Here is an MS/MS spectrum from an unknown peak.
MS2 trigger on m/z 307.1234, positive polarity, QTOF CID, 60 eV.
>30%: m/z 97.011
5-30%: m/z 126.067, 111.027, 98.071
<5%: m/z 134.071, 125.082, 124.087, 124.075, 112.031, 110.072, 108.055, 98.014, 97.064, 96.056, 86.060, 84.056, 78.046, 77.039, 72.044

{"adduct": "[M+H]+", "neutral_mass": "306.1150", "precursor_ion": "C14H19N4O2S+", "fragments": "111.027 C6H7S+, 98.071 C4H8N3+, 97.011 C5H5S+", "formula": "C14H18N4O2S", "groups": "amide; morpholine; thiophene", "smiles": "Cc1n[nH]c(C2CN(C(=O)CCc3ccsc3)CCO2)n1"}
